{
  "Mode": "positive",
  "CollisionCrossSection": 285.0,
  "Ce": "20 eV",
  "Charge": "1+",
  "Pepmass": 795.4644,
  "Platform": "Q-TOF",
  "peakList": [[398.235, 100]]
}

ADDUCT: [2M+H]+
FORMULA: C22H28FN5O
